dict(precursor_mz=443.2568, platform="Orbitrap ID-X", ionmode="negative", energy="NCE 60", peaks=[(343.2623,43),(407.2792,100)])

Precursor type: [M+Cl]-
Monoisotopic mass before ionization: 408.2876
Formulas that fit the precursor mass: C24H40O5 (-0.4 ppm), C17H40N6O3S (-2.1 ppm), C17H37FN6O4 (+3.3 ppm); 14 CHNOPSFCl formulas within 5 ppm
What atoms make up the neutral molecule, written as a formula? C24H40O5
Exercise: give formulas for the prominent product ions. 407.2792 C24H39O5-
What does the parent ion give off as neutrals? ClH (hydrogen chloride) to 407.2792
Chemical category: Bile acids, alcohols and derivatives
From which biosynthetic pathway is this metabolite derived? Terpenoids; Steroids; Cholane steroids
Write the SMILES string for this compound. CC(CCC(=O)O)C1CCC2C3C(O)CC4CC(O)CCC4(C)C3CC(O)C12C
